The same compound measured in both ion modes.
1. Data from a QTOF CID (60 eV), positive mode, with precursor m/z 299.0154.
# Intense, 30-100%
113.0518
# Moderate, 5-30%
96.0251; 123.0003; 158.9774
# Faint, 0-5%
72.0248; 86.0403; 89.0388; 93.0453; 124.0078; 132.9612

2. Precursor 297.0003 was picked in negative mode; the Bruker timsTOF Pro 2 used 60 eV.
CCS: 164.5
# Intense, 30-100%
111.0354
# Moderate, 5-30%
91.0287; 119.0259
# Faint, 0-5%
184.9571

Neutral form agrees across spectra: 298.0081 from 299.0154 as [M+H]+, 298.0076 from 297.0003 as [M-H]-.
{"formula": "C13H9Cl2FN2O", "fragments": "from the [M+H]+ precursor, 124.0078 C7H5Cl+, 113.0518 C5H6FN2+, 96.0251 C5H3FN+, 93.0453 C5H5N2+", "smiles": "O=C(Cc1ccc(Cl)c(Cl)c1)Nc1ccncc1F"}
